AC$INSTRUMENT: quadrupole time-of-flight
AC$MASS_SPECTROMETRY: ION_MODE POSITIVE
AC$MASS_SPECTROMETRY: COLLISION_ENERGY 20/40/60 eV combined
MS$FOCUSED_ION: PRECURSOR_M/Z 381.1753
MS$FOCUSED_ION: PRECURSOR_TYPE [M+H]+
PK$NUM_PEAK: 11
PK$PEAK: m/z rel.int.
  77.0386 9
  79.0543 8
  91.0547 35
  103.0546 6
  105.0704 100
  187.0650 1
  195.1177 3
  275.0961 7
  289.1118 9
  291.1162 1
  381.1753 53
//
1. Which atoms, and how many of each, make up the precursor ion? C21H25N4OS+
2. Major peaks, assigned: 289.1118 C14H17N4OS+, 275.0961 C13H15N4OS+, 105.0704 C8H9+, 103.0546 C8H7+, 91.0547 C7H7+, 79.0543 C6H7+, 77.0386 C6H5+
3. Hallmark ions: 91.0547 = benzyl/tropylium; 77.0386 = phenyl
4. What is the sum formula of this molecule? C21H24N4OS
5. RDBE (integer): 12
6. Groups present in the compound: aniline nitrogen, thioether, benzene ring, morpholine
7. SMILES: Cc1cccc(CSc2nnc(N3CCOCC3)n2Cc2ccccc2)c1
8. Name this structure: 4-(4-benzyl-5-{[(3-methylphenyl)methyl]sulfanyl}-4H-1,2,4-triazol-3-yl)morpholine
